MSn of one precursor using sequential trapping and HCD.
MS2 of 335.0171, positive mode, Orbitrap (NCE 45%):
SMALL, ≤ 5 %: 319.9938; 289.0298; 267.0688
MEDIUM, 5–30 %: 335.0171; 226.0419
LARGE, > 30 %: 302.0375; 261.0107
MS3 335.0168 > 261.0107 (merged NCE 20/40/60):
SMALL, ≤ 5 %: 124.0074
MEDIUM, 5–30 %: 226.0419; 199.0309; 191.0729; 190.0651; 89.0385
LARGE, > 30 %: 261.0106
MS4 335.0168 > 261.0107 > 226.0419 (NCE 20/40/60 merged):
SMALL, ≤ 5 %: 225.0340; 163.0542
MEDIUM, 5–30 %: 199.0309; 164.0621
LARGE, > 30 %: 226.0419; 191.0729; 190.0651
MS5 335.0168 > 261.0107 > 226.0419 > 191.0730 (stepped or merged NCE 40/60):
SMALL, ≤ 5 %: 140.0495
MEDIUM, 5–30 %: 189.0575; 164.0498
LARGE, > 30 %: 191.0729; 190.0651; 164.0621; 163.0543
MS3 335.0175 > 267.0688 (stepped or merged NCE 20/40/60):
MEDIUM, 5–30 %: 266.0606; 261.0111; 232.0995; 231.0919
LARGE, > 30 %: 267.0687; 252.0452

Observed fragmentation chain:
C16H13Cl2N2S+ -(C2H4NS)-> C14H9Cl2N+ -(Cl)-> C14H9ClN+ -(Cl)-> C14H9N+
{"adduct": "[M+H]+", "formula": "C16H12Cl2N2S", "smiles": "CN1C(=S)CN=C(c2ccccc2Cl)c2cc(Cl)ccc21"}
